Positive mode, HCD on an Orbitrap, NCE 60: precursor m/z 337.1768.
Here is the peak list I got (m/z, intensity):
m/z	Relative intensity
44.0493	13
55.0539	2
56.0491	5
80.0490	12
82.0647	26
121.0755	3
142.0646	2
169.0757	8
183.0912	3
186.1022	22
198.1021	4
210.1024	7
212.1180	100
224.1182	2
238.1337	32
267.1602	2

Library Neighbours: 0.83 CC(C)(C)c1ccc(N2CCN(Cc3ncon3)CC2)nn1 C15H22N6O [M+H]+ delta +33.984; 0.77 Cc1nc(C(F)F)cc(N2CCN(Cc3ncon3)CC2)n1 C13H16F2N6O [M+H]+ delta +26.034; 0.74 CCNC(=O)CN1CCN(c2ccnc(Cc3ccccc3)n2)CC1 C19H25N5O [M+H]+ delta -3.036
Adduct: [M+H]+
Candidate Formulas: C18H20N6O (-1.0 ppm), C23H22F2 (+1.7 ppm), C15H29O6P (-1.9 ppm), C13H20F4N6 (+2.9 ppm), C20H29ClS (+5.0 ppm); 19 CHNOPSFCl formulas within 5 ppm
Formula: C18H20N6O
Fragments: 238.1337 C15H16N3+; 212.1180 C13H14N3+; 210.1024 C13H12N3+; 186.1022 C11H12N3+; 169.0757 C11H9N2+; 82.0647 C5H8N+; 80.0490 C5H6N+; 44.0493 C2H6N+
Groups: tertiary amine, benzene ring, piperazine
Smiles: Cc1ccccc1-c1ccc(N2CCN(Cc3nnco3)CC2)nn1
